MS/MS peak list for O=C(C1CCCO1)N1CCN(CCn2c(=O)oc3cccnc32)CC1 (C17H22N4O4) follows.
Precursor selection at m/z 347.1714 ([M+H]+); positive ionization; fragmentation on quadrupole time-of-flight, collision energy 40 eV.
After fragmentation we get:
abundant: 113.1082 [C6H13N2+], 249.1353 [C12H17N4O2+]
less abundant: 71.0500 [C4H7O+], 163.0511 [C8H7N2O2+], 206.0933 [C10H12N3O2+], 211.1451 [C11H19N2O2+], 234.0876, 304.1303 [C15H18N3O4+]
